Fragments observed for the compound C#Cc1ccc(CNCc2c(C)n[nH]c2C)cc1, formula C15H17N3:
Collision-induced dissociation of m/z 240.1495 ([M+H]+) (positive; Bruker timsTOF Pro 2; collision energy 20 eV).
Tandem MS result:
> 30 %:
109.0768
5–30 %:
97.0772,115.0555,240.1467
≤ 5 %:
82.0646,110.0733,132.0826
